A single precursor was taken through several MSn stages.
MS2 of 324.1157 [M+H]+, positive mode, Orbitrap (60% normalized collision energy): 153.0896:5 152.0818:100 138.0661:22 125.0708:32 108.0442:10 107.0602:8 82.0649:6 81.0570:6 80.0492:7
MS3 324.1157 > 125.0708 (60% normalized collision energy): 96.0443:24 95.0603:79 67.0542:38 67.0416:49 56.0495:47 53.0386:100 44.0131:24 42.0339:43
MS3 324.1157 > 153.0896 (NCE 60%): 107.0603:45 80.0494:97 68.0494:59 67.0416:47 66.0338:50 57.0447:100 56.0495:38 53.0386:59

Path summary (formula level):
C15H16F2N3O3+ -(C9H7F2NO2)-> C6H9N2O+
C15H16F2N3O3+ -(C8H5F2O2)-> C7H11N3O+
Question: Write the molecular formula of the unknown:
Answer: C15H15F2N3O3
Question: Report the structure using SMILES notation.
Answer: c1(F)cc(F)cc(OCC(=O)N2CCc3c(n(C)[nH]c3=O)C2)c1
